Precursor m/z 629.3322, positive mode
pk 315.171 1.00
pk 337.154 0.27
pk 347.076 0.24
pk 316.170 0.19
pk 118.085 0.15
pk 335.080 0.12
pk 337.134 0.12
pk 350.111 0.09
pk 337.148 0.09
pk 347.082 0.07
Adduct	[2M+H]+
Formula	C18H22N2O3
Fragments	315.171 C18H23N2O3+; 118.085 C5H12NO2+
Smiles	COC1COCC1NC(=O)NC(C)c1cccc2ccccc12
Instrument	Bruker timsTOF Pro 2
Collision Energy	20/40/60 eV combined
Ccs	239.7
